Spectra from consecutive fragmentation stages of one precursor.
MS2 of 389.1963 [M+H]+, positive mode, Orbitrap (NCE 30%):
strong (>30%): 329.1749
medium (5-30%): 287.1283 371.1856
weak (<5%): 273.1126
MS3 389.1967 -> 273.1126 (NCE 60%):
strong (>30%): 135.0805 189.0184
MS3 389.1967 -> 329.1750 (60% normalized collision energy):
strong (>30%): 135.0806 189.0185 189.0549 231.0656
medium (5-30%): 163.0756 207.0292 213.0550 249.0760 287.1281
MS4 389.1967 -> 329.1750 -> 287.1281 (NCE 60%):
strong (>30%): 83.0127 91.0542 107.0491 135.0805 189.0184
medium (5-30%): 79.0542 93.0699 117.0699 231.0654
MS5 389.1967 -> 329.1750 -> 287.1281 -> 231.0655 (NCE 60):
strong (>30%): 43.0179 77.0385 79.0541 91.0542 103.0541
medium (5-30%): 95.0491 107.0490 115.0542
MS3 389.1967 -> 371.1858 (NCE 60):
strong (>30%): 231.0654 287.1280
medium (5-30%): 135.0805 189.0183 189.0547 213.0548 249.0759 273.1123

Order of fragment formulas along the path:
C22H29O6+ -(C6H12O2)-> C16H17O4+
C22H29O6+ -(C2H4O2)-> C20H25O4+ -(C3H6)-> C17H19O4+ -(C4H8)-> C13H11O4+
C22H29O6+ -(H2O)-> C22H27O5+
Formula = C22H28O6
Smiles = CCCC(CC(=O)O)c1c(O)c2c(c3c1OC(C)(C)C=C3)OC(C)C(C)C2=O
Name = Calolongic acid
